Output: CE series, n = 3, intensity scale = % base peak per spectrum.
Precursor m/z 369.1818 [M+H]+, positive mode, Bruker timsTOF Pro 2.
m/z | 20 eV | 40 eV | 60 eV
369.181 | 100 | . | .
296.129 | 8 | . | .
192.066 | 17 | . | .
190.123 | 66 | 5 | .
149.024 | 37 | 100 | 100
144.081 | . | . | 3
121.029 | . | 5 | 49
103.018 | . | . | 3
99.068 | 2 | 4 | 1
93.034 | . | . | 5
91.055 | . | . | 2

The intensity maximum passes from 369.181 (C21H25N2O4+) at low energy to 149.024 (C8H5O3+) at high energy.
What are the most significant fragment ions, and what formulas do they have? 192.066 C10H10NO3+; 190.123 C12H16NO+; 149.024 C8H5O3+; 121.029 C7H5O2+
Candidate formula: C21H24N2O4
Best-matching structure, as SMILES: CN(CC1OCCN(C)C1c1ccccc1)C(=O)c1ccc(C(=O)O)cc1
